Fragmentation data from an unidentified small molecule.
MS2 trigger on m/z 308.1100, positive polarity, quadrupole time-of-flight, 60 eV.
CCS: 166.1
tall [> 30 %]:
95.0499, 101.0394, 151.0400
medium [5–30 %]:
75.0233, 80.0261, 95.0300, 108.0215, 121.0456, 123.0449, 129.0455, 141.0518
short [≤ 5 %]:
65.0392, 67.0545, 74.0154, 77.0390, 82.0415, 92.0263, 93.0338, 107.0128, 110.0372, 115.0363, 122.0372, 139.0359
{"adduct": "[M+H]+", "neutral_mass": "307.1020", "precursor_ion": "C16H16F2NO3+", "fragments": "151.0400 C8H7O3+, 141.0518 C8H7F2+, 80.0261 C5H4O+, 75.0233 C6H3+, 74.0154 C6H2+", "diagnostic_ions": "77.0390 = phenyl", "formula": "C16H15F2NO3", "rdbe": "9", "groups": "amide, phenol, methoxy, benzene ring, aryl fluoride", "smiles": "COc1ccc(C(=O)NCCc2c(F)cccc2F)c(O)c1"}
